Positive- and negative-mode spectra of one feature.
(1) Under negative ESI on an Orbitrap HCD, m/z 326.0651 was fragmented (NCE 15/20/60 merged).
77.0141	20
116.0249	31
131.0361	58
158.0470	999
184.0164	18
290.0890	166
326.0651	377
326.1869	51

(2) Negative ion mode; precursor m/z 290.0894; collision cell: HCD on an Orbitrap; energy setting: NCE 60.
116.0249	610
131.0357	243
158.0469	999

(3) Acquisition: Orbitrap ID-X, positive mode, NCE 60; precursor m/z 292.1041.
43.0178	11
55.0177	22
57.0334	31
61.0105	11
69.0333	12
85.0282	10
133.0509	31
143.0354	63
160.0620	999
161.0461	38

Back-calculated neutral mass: 291.0957 from 326.0651 as [M+Cl]-, 291.0967 from 290.0894 as [M-H]-, 291.0968 from 292.1041 as [M+H]+.
1. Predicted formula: C12H13N5O4
2. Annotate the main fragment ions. from the [M+H]+ precursor, 161.0461 C7H5N4O+, 160.0620 C7H6N5+, 143.0354 C7H3N4+, 133.0509 C6H5N4+, 57.0334 C3H5O+
3. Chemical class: Nucleosides, nucleotides, and analogues / Pyrrolopyrimidine nucleosides and nucleotides
4. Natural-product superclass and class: Carbohydrates / Nucleosides
5. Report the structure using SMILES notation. N#Cc1cn(C2OC(CO)C(O)C2O)c2ncnc(N)c12
6. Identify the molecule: Toyocamycin
7. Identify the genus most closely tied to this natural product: Streptomyces
